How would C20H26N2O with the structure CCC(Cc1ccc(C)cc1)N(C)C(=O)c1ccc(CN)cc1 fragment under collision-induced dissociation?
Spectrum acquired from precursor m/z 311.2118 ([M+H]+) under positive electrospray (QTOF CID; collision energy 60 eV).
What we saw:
strong (>30%): 105.071
medium (5-30%): 77.039 79.055 103.055 120.082 91.055 89.039 105.034
weak (<5%): 134.060 116.050
